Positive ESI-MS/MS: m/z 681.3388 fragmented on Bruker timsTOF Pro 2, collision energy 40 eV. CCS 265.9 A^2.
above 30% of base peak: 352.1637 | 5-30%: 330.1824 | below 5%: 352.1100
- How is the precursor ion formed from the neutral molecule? [2M+Na]+
- Suggest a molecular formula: C18H23N3O3
- Identify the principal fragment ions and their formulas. 352.1637 C18H23N3NaO3+
